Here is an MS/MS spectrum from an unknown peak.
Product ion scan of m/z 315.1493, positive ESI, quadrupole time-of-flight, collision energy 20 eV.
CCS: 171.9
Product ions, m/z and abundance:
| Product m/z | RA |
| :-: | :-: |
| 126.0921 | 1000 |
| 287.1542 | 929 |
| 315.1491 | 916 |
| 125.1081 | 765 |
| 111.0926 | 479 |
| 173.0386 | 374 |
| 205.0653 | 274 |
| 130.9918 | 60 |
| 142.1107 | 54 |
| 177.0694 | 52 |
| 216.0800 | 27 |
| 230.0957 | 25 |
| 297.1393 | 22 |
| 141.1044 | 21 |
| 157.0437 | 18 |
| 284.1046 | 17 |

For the [M+H]+ case the neutral comes to 315.1493 - 1.0073 = 314.1420 Da.
10 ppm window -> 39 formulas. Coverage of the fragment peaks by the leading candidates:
C13H22N4O3S +2.4 ppm, 100%
C11H24FN2O5P +4.3 ppm, 100%
C10H20F2N4O5 +5.9 ppm, 100%
No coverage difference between C13H22N4O3S and C10H20F2N4O5 was observed; formula = C13H22N4O3S (+2.4 ppm, RDBE 5).
Fragments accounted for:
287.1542 C12H23N4O2S+, loss of carbon monoxide (CO)
205.0653 C7H13N2O3S+, loss of C6H10N2
173.0386 C6H9N2O2S+, loss of C7H14N2O
130.9918 C3H3N2O2S+, loss of C10H20N2O
126.0921 C7H12NO+, loss of C6H11N3O2S
125.1081 C7H13N2+, loss of C6H10N2O3S
111.0926 C6H11N2+, loss of C7H12N2O3S
Fragment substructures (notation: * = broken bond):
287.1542 *N(C)CCN(C(*)(C)C)S(=O)(=O)c1cnn(C(C)C)c1
205.0653 *S(=O)(=O)N1CCN(C)C(=O)C1(C)C
173.0386 *S(=O)(=O)c1cnn(C(C)C)c1
130.9918 *n1cc(S(*)(=O)=O)cn1
The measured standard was 1,3,3-trimethyl-4-{[1-(propan-2-yl)-1H-pyrazol-4-yl]sulfonyl}piperazin-2-one (C13H22N4O3S), SMILES CC(C)n1cc(S(=O)(=O)N2CCN(C)C(=O)C2(C)C)cn1.
